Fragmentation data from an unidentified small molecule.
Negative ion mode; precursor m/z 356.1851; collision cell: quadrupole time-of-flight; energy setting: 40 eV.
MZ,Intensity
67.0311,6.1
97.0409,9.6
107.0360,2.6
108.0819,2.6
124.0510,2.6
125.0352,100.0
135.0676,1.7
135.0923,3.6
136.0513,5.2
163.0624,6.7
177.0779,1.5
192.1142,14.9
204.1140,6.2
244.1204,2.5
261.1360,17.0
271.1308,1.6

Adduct [M-H]- -> M = 356.1851 + 1.0073 = 357.1924 Da
Mass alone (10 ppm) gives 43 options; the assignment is C17H23N7O2, error +2.9 ppm, RDBE 10.
Which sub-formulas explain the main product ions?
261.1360 C13H17N4O2-, loss of C4H5N3
192.1142 C10H14N3O-, loss of C7H8N4O
163.0624 C7H7N4O-, loss of C10H15N3O
125.0352 C5H5N2O2-, loss of C12H17N5
97.0409 C4H5N2O-, loss of C13H17N5O
For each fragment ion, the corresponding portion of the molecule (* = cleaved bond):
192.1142 *CN(*)C(=O)c1ccnn1C1CCCC1
97.0409 *C(=O)c1ccnn1*
Solution: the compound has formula C17H23N7O2 and SMILES CNC(=O)C1Cn2c(C)nnc2CN1C(=O)c1ccnn1C1CCCC1.
